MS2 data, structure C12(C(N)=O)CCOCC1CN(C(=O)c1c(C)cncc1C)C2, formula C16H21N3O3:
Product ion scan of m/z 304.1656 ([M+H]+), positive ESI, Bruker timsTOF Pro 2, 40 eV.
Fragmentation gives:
abundant [above 30% of base peak]:
106.066 134.061 304.166
less abundant [5-30%]:
79.055 108.081 126.092 171.115
low abundance [below 5%]:
154.088
Ion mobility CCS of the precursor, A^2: 172.1
